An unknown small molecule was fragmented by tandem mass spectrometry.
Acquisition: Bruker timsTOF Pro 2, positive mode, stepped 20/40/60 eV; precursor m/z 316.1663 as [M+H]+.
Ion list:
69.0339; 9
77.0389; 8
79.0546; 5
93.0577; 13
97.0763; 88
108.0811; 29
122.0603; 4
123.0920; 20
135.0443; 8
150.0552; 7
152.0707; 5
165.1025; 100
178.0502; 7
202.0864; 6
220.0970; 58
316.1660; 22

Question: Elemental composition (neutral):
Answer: C17H21N3O3
Question: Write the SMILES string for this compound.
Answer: Cc1cc(C)n(C(C)CC(=O)Nc2ccc(C(=O)O)c(C)c2)n1
